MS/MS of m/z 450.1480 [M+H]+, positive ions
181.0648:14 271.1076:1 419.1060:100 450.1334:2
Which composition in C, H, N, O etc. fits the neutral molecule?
C24H23N3O4S
In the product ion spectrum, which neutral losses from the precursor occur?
CH5N (methylamine) to 419.1060
Write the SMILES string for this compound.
CNC(=O)c1c(NC(=O)c2ccc(-c3ccccc3)cc2)sc2c1CCN(C(=O)OC)C2
Which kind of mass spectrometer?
Orbitrap ID-X
Energy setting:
20% (normalized)
